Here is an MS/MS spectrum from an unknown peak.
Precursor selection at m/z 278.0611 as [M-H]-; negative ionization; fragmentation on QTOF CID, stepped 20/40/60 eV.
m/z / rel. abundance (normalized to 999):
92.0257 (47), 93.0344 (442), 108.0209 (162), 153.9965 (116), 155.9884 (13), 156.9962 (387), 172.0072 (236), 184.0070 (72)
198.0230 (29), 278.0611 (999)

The [M-H]- assignment implies a neutral mass of 278.0611 + 1.0073 = 279.0684 Da.
Candidate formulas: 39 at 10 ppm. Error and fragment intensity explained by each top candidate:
C9H14FN3O4S -1.9 ppm, 100%
C12H13N3O3S +2.2 ppm, 100%
C10H18NO4PS -3.7 ppm, 100%
C9H11F2N3O5 +6.1 ppm, 100%
C9H17N3O3S2 -9.9 ppm, 100%
Explained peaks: C12H13N3O3S ties C9H11F2N3O5. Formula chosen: C12H13N3O3S (+2.2 ppm, RDBE 8).
Explaining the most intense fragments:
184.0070 C7H6NO3S-, loss of C5H6N2
172.0072 C6H6NO3S-, loss of C6H6N2
156.9962 C6H5O3S-, loss of C6H7N3
153.9965 C6H4NO2S-, loss of C6H8N2O
93.0344 C6H5O-, loss of C6H7N3O2S
Suggested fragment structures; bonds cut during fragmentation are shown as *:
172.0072 *N(*)S(=O)(=O)c1ccccc1O
156.9962 *S(=O)(=O)c1ccccc1O
93.0344 *c1ccccc1O
Thus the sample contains 2-{[3-(1H-pyrazol-3-yl)azetidin-1-yl]sulfonyl}phenol (C12H13N3O3S), drawn as c1(C2CN(S(=O)(=O)c3ccccc3O)C2)cc[nH]n1.
